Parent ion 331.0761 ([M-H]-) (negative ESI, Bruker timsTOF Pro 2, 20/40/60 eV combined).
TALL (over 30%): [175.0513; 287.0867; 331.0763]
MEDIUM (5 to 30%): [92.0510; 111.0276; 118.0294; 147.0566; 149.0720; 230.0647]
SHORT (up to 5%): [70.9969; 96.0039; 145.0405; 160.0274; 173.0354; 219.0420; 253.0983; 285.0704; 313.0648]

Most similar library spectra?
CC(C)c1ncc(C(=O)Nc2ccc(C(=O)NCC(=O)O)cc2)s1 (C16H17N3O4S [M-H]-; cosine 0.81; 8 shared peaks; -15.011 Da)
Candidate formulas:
C16H16N2O4S (+0.9 ppm), C10H22Cl2N4O2S (-2.0 ppm), C16H16F4OS (-7.3 ppm); 85 CHNOPSFCl formulas within 10 ppm
Suggest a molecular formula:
C16H16N2O4S
Neutral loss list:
CO2 (carbon dioxide) to 287.0867
SMILES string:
c1ccc(C(=O)NCC(=O)O)cc1NC(=O)c1cc(C)c(C)s1
Name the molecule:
2-{[3-(4,5-dimethylthiophene-2-amido)phenyl]formamido}acetic acid
